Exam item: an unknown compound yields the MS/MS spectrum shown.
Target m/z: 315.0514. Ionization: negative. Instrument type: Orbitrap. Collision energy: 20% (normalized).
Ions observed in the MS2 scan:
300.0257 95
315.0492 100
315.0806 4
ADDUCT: [M-H]-
FORMULA: C16H12O7
SMILES: COc1c(-c2ccc(O)c(O)c2)oc2cc(O)cc(O)c2c1=O
NAME: 3-O-Methylquercetin
REPORTED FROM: Cistus laurifolius, Vitex polygama, Vellozia streptophylla, Solanum incanum and 63 more
